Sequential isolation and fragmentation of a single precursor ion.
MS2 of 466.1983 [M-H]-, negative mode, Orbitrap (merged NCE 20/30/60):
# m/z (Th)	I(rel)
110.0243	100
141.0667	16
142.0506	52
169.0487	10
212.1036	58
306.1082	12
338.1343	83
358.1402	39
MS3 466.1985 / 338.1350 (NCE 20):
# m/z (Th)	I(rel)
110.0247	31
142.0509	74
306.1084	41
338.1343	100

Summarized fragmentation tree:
C22H29FN3O7-, minus C7H9FO gives C15H20N3O6-
What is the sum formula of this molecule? C22H30FN3O7
Superclass/class: Hybrid peptides
Structure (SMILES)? COC(=O)CC(NC(=O)C(C)NC(=O)C(NC(=O)OCc1ccccc1)C(C)C)C(=O)CF
